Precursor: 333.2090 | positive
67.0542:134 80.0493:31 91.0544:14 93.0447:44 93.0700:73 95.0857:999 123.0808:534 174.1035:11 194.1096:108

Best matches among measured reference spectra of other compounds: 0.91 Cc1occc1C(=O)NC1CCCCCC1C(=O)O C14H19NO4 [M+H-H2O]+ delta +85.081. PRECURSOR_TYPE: [M+H]+. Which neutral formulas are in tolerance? C18H25FN4O (+1.5 ppm), C16H30FN2O2P (-3.5 ppm), C10H24N10O3 (-4.7 ppm); 22 CHNOPSFCl formulas within 10 ppm. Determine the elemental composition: C18H25FN4O. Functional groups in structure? amide; tertiary amine; pyrrolidine; pyrimidine. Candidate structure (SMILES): O=C(NCC1CC(F)CN1Cc1cncnc1)C1=CCCCCC1. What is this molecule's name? N-{[(2S,4S)-4-fluoro-1-[(pyrimidin-5-yl)methyl]pyrrolidin-2-yl]methyl}cyclohept-1-ene-1-carboxamide. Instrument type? Bruker timsTOF Pro 2. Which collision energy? 40 eV. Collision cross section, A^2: 180.7.
